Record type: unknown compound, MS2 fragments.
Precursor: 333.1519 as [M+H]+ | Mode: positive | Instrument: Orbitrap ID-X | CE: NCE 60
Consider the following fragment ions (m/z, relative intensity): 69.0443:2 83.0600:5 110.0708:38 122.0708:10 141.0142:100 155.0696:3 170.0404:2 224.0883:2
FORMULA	C17H18F2N4O
SMILES	Cc1cc(NC2CCN(C(=O)c3c(F)cccc3F)CC2)ncn1
